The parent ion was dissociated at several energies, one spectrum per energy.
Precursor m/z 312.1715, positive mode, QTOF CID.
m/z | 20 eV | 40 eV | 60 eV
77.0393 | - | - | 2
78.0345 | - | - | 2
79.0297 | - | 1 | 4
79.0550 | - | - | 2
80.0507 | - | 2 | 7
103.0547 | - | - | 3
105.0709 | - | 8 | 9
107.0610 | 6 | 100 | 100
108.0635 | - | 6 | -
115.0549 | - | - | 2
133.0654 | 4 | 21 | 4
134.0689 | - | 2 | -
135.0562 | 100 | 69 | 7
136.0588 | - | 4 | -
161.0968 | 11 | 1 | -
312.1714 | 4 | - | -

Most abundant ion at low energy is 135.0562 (C7H7N2O+); at high energy it is 107.0610 (C6H7N2+).
{"adduct": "[M+H]+", "fragments": "161.0968 C11H13O+, 135.0562 C7H7N2O+, 133.0654 C9H9O+, 107.0610 C6H7N2+", "formula": "C18H21N3O2", "smiles": "CCOc1ccc(C2CC2NC(=O)CCc2ncccn2)cc1"}
